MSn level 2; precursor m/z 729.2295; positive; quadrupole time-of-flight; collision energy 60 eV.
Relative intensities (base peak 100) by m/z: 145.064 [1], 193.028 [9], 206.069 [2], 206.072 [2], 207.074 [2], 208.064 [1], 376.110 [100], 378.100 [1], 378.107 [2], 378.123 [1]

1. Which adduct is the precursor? [2M+Na]+
2. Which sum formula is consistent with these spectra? C19H19N3O2S
3. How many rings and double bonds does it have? 12
4. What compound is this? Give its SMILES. n1ccsc1N1CCCN(C(=O)c2cc3ccccc3cc2O)CC1
